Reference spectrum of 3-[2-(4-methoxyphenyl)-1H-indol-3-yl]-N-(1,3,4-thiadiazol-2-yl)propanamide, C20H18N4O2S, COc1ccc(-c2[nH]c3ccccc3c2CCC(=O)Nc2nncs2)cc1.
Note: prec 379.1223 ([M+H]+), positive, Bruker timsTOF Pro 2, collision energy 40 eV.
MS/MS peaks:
high [>30%]:
236.107 [C16H14NO+]
mid [5-30%]:
102.013 [C2H4N3S+],205.089 [C15H11N+],221.084
low [<5%]:
204.081 [C15H10N+],209.097
Collision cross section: 185.9
